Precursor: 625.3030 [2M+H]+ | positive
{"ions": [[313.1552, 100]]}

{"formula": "C18H20N2O3", "precursor_ion": "C36H41N4O6+", "rdbe": "10", "instrument": "Bruker timsTOF Pro 2", "collision_energy": "20 eV", "ccs": "246.1"}
